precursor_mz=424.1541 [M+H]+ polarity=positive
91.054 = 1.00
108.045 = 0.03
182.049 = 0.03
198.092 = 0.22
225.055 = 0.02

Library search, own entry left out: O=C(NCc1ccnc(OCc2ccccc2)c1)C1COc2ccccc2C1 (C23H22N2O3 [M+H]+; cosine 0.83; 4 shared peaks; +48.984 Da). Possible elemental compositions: C22H22ClN5O2 (+1.5 ppm), C25H26FNS2 (-5.3 ppm), C14H29Cl2F2N5OS (+7.2 ppm), C20H23F2N3O3S (+9.5 ppm); 174 CHNOPSFCl formulas within 10 ppm. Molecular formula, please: C22H22ClN5O2. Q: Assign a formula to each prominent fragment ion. 198.092 C13H12NO+; 91.054 C7H7+. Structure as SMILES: O=C(NCc1cccnc1OCc1ccccc1)c1nc(N2CCCC2)ncc1Cl. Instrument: Bruker timsTOF Pro 2. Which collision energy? 40 eV. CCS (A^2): 193.0.
